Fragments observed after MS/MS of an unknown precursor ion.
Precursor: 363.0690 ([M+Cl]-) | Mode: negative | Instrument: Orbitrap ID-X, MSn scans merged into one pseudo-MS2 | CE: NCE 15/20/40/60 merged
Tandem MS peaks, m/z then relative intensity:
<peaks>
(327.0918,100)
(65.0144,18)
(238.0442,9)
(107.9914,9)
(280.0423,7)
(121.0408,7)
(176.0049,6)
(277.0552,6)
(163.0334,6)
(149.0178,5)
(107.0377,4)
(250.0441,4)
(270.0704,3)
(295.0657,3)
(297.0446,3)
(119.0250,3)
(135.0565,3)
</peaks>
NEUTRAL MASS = 328.0994
PRECURSOR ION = C16H16ClN4O2S-
FRAGMENTS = 327.0918 C16H15N4O2S-; 121.0408 C6H5N2O-; 65.0144 C3HN2-
NEUTRAL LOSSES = ClH (hydrogen chloride) to 327.0918
FORMULA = C16H16N4O2S
RDBE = 11
GROUPS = amide; methoxy; pyridine; thiophene; pyrazole
SMILES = COc1ncccc1CN(C)C(=O)c1cc(-c2cccs2)[nH]n1
NAME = N-[(2-METHOXYPYRIDIN-3-YL)METHYL]-N-METHYL-3-(THIOPHEN-2-YL)-1H-PYRAZOLE-5-CARBOXAMIDE
